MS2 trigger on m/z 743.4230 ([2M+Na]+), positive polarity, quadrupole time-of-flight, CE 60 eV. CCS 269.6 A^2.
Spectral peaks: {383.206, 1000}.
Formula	C19H28N4O3
Fragments	383.206 C19H28N4NaO3+
Rdbe	8
